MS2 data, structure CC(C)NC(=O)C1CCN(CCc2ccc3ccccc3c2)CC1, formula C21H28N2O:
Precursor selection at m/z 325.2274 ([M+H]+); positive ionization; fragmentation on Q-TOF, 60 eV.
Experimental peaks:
#peak_mz, I
115.054, 24
127.055, 23
128.062, 19
129.070, 26
152.063, 7
153.070, 57
154.077, 35
155.086, 100
